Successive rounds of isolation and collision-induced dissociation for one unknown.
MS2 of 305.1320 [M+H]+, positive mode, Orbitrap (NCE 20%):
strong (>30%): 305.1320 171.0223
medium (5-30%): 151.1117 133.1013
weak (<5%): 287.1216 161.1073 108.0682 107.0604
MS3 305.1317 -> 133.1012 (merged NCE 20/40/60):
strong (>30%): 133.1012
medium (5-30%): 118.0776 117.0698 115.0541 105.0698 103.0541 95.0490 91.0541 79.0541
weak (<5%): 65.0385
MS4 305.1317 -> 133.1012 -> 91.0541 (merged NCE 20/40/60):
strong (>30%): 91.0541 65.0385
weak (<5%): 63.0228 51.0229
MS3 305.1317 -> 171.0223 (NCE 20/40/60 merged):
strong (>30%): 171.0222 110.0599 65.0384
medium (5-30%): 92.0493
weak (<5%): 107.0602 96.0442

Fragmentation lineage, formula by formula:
C16H21N2O2S+ -(C6H8N2O2S)-> C10H13+ -(C3H6)-> C7H7+
C16H21N2O2S+ -(C10H14)-> C6H7N2O2S+
FORMULA: C16H20N2O2S
SMILES: Cc1c(C)cc(C)c(C)c1S(=O)(=O)NCc1ccccn1
